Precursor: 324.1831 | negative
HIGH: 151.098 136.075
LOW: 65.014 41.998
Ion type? [M-H]-
So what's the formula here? C18H23N5O
Fragmentation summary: 151.098 C7H11N4-, 136.075 C6H8N4-, 41.998 CNO-
Candidate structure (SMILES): Cc1cc(NC(=O)NC2Cc3ccccc3C2C)c(N(C)C)nn1
MS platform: Orbitrap ID-X
Collision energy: NCE 60
